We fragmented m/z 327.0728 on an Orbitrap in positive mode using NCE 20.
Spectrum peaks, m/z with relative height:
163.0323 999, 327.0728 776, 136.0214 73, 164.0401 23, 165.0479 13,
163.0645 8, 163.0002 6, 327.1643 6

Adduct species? [M+H]+. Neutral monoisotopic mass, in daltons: 326.0660. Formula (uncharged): C16H14N4S2. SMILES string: c1ccc2c(c1)N=C(NNC1=Nc3ccccc3SC1)CS2.
